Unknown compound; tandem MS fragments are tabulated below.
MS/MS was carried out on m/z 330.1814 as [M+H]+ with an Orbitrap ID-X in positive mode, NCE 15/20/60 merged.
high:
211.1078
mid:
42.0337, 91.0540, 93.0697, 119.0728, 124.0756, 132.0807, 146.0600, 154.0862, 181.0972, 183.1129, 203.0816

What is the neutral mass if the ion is [M+H]+? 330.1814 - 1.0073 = 329.1741 Da.
Accurate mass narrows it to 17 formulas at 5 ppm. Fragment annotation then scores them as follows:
C18H23N3O3 +0.6 ppm, 100%
C16H25F2N3S +1.2 ppm, 71%
C11H23N9OS -1.5 ppm, 92%
C15H24FN3O4 -2.9 ppm, 91%
Result: C18H23N3O3 explains the most MS/MS signal at +0.6 ppm, RDBE 9.
Explained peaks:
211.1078 C10H15N2O3+, loss of C8H9N
203.0816 C11H11N2O2+, loss of C7H13NO
183.1129 C9H15N2O2+, loss of C9H9NO
181.0972 C9H13N2O2+, loss of C9H11NO
154.0862 C8H12NO2+, loss of C10H12N2O
146.0600 C9H8NO+, loss of C9H16N2O2
93.0697 C7H9+, loss of C11H15N3O3
Rough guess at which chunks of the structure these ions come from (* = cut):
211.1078 *C(=O)CNC(=O)N1CCC2(CCO2)CC1
203.0816 *C(=O)NCC(=O)N1CCc2ccccc21
183.1129 *CNC(=O)N1CCC2(CCO2)CC1
181.0972 *CNC(=O)N1CCC2(CCO2)CC1
Structure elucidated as O=C(NCC(=O)N1CCc2ccccc21)N1CCC2(CCO2)CC1; its formula is C18H23N3O3.
